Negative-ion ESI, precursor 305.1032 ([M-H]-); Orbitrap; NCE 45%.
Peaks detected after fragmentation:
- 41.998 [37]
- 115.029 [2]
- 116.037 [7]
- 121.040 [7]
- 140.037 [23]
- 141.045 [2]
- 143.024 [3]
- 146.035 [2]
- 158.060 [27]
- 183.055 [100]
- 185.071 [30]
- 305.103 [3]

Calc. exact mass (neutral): 306.1117
Which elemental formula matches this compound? C17H14N4O2
Interpreted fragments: 185.071 C11H9N2O-, 183.055 C11H7N2O-, 158.060 C10H8NO-, 140.037 C9H4N2-, 41.998 CNO-
Motif-indicating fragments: 41.998 = cyanate
RDBE: 13
Compound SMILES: C(=NNC(=O)c1ccncc1)c1c[nH]c2ccc(C(C)=O)cc12
